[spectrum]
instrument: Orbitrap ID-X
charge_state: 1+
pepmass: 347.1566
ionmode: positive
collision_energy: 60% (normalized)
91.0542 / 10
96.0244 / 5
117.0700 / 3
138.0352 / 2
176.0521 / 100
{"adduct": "[M+H]+", "neutral_mass": "346.1493", "formula": "C19H20F2N2O2", "diagnostic_ions": "91.0542 = benzyl/tropylium", "groups": "amide, benzene ring, pyridine, pyrrolidine", "smiles": "O=C(c1cc(OCC(F)F)ccn1)N1CCC(Cc2ccccc2)C1"}
